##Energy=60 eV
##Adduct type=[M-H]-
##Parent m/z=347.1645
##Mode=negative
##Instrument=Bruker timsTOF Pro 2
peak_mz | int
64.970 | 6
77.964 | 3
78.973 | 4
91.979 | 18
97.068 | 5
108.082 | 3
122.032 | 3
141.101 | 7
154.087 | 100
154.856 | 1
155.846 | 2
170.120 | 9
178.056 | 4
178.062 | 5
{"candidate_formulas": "C15H28N2O5S (-0.3 ppm), C17H29ClO5 (+4.1 ppm), C16H30ClN2O2P (-4.5 ppm), C15H28F4O2S (-8.1 ppm), C11H19F3N10 (-8.2 ppm); 54 CHNOPSFCl formulas within 10 ppm", "formula": "C15H28N2O5S", "precursor_ion": "C15H27N2O5S-", "fragments": "178.056 C6H12NO3S-; 170.120 C9H16NO2-; 154.087 C8H12NO2-; 78.973 HNO2S-; 64.970 HO2S-", "smiles": "CC1(C)CN(S(=O)(=O)N2CCCC(C(C)(C)C(=O)O)C2)CCO1"}
